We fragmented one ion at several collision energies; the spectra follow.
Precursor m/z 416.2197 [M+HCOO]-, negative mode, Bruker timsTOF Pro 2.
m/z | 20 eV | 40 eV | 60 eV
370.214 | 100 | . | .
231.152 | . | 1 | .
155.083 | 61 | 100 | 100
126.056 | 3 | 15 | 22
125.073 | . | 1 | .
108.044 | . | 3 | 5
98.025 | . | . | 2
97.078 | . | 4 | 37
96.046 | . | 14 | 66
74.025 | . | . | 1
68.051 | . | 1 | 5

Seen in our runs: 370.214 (C21H28N3O3-) tops the low-energy scan, 155.083 (C7H11N2O2-) tops the high-energy scan.
formula: C21H29N3O3
name: N-[(1-benzylcyclopentyl)methyl]-3-oxo-1-oxa-4,8-diazaspiro[4.5]decane-8-carboxamide
smiles: O=C1COC2(CCN(C(=O)NCC3(Cc4ccccc4)CCCC3)CC2)N1
